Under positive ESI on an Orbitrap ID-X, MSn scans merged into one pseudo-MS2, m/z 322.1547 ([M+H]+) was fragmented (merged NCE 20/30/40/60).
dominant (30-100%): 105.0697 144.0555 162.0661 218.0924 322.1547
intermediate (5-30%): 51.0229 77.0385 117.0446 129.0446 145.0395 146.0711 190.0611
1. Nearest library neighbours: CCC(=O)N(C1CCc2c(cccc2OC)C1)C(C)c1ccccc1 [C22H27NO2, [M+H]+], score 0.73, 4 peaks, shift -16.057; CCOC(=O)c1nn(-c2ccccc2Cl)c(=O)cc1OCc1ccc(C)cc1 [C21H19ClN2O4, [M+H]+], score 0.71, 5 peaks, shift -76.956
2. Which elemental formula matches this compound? C19H19N3O2
3. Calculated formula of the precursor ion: C19H20N3O2+
4. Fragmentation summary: 218.0924 C11H12N3O2+; 162.0661 C8H8N3O+; 105.0697 C8H9+
5. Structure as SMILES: c1cccc(C(C)Nc2nc(C(=O)OCC)nc3ccccc23)c1
6. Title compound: ethyl 4-[(1-phenylethyl)amino]quinazoline-2-carboxylate
